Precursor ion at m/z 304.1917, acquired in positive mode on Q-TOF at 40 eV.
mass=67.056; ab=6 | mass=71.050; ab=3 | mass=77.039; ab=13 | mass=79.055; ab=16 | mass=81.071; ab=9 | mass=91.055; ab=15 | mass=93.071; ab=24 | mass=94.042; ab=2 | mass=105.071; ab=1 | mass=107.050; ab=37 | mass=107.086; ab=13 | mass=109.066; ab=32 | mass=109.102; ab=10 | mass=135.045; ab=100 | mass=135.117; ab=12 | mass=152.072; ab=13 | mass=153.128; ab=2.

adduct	[M+H]+
formula	C18H25NO3
fragments	135.045 C8H7O2+; 109.066 C7H9O+; 107.050 C7H7O+; 93.071 C7H9+; 79.055 C6H7+
smiles	Cc1ccc(O)cc1C(=O)NC1CCOC2(CCCCC2)C1
